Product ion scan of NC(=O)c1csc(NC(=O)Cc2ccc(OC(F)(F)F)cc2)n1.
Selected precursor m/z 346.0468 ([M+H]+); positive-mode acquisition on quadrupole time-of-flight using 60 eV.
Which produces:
```text
picco 68.9952: 3
picco 71.9906: 3
picco 99.0015: 10
picco 109.0452: 21
picco 126.9968: 37
picco 175.0369: 100
```
CCS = 176.3
